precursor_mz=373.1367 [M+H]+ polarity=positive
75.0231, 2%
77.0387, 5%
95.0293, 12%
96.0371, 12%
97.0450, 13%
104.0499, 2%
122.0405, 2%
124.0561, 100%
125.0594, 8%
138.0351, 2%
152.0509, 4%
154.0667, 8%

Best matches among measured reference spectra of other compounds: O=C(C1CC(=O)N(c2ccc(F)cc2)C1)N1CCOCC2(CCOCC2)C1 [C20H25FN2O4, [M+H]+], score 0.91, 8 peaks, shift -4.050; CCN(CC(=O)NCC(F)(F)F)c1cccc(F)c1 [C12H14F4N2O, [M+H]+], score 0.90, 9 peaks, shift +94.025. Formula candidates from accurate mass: C23H20N2OS (-0.6 ppm), C20H18F2N2O3 (+2.4 ppm), C14H27Cl2FN4S (-6.3 ppm), C19H26ClFO2S (-8.6 ppm); 110 CHNOPSFCl formulas within 10 ppm. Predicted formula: C20H18F2N2O3. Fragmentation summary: 154.0667 C8H9FNO+, 152.0509 C8H7FNO+, 124.0561 C7H7FN+, 97.0450 C6H6F+, 96.0371 C6H5F+, 95.0293 C6H4F+, 77.0387 C6H5+. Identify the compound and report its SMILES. Fc1cccc(N2CC(C(=O)N3CCOc4cccc(F)c43)CCC2=O)c1. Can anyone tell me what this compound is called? 5-(5-fluoro-3,4-dihydro-2H-1,4-benzoxazine-4-carbonyl)-1-(3-fluorophenyl)piperidin-2-one. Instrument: Bruker timsTOF Pro 2. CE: 60 eV. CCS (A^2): 183.5.
